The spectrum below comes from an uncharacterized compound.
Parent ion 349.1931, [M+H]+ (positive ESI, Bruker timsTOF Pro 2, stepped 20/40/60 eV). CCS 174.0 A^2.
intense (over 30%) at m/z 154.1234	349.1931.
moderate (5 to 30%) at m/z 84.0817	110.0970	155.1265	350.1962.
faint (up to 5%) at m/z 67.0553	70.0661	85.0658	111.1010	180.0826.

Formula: C19H25FN2O3
Smiles: O=C(C1CCCN1C1CCOCC1)N1CCOc2cccc(F)c2C1
